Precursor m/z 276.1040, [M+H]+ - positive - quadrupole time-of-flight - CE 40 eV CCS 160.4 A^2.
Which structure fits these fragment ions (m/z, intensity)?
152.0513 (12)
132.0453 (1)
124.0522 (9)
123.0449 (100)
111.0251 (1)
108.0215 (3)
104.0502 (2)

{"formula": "C15H14FNO3", "smiles": "CCc1ccc(C(=O)N2CCOc3cc(F)ccc32)o1"}
